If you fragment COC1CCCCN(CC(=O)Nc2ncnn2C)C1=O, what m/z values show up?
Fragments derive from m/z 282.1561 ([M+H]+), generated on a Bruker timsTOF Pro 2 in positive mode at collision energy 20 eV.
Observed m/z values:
282.1571:2 264.1464:3 184.0978:100 156.1028:21 128.1080:14 98.0974:3
Collision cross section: 162.1
